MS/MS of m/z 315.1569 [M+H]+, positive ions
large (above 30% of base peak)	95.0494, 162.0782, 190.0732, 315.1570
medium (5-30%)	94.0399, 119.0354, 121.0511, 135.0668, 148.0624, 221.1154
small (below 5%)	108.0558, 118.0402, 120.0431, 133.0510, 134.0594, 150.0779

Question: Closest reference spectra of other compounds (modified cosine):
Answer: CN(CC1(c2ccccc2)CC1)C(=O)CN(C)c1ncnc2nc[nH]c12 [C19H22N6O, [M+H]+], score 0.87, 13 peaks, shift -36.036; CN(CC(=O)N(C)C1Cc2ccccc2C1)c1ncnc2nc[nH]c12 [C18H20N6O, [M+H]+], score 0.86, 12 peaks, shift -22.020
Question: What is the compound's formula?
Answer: C15H18N6O2
Question: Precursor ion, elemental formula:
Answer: C15H19N6O2+
Question: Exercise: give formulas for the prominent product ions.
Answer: 190.0732 C8H8N5O+, 162.0782 C7H8N5+, 95.0494 C6H7O+
Question: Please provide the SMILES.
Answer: Cc1occc1CN(C)C(=O)CN(C)c1ncnc2nc[nH]c12
Question: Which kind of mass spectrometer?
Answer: Bruker timsTOF Pro 2
Question: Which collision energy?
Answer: 20/40/60 eV combined
Question: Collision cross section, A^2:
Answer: 172.2
